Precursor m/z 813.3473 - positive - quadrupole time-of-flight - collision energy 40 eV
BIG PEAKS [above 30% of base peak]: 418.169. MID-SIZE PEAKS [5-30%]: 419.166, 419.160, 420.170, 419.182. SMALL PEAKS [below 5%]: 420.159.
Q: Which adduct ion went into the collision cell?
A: [2M+Na]+
Q: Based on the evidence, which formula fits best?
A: C21H25N5OS
